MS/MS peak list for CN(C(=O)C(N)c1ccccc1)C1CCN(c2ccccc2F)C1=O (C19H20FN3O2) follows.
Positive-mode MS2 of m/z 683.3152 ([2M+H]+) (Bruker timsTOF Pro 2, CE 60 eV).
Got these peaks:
strong (>30%): 297.139 209.109 106.065
medium (5-30%): 306.139 124.056
weak (<5%): 298.135
Ion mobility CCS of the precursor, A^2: 254.6
